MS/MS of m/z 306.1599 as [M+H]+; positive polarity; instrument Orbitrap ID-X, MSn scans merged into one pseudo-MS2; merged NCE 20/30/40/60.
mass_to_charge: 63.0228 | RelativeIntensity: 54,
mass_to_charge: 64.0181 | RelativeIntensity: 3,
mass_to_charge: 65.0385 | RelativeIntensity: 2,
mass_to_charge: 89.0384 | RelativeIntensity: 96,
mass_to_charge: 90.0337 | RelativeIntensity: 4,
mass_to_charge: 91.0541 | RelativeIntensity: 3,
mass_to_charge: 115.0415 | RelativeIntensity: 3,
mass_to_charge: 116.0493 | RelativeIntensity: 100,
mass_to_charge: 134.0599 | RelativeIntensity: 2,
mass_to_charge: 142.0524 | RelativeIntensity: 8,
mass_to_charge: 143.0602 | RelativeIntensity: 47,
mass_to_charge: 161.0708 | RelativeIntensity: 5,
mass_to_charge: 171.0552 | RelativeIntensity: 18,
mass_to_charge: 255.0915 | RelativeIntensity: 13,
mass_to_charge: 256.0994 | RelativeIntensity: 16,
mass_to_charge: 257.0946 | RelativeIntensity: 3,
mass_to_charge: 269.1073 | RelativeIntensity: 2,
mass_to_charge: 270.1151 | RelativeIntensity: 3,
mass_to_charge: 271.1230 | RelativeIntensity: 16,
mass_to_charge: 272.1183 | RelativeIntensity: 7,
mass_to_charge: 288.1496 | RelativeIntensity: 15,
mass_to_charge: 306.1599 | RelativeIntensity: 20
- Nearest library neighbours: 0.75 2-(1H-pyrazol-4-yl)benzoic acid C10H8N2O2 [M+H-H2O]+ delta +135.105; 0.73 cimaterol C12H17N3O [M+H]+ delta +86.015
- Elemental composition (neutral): C19H19N3O
- For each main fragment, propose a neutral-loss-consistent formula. 288.1496 C19H18N3+; 271.1230 C19H15N2+; 256.0994 C18H12N2+; 255.0915 C18H11N2+; 171.0552 C10H7N2O+; 143.0602 C9H7N2+; 142.0524 C9H6N2+; 116.0493 C8H6N+
- Losses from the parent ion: H2O (water) to 288.1496
- Can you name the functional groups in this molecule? amide; benzene ring; pyridine
- What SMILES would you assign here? Cc1cc(C)c(NC(=O)c2cc3ccccc3nc2N)c(C)c1
- Assigned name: 2-amino-N-(2,4,6-trimethylphenyl)quinoline-3-carboxamide
